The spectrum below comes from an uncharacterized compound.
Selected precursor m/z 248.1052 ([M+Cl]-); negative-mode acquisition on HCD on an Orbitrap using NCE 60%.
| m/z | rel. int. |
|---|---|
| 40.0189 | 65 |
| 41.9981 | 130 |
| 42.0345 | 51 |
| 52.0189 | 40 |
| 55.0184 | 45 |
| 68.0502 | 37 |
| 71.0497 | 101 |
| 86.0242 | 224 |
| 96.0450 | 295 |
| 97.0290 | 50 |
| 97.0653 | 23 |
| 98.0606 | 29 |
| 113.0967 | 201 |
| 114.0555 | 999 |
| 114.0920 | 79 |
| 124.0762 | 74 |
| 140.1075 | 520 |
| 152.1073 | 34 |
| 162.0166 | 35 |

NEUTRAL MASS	213.1365
PRECURSOR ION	C11H19ClNO3-
FRAGMENTS	140.1075 C8H14NO-; 114.0555 C5H8NO2-; 96.0450 C5H6NO-; 86.0242 C3H4NO2-; 41.9981 CNO-
DIAGNOSTIC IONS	41.9981 = cyanate
FORMULA	C11H19NO3
RDBE	3
GROUPS	carboxylic acid, amide
SMILES	CC(C)C(C)C(=O)NC1(C(=O)O)CCC1
